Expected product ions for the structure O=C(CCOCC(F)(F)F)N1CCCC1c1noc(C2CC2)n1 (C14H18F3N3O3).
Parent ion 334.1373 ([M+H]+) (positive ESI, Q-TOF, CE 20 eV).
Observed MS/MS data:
70.0655 98
155.0319 2
180.1136 20
224.0901 66
234.1242 3
266.1116 2
334.1382 100
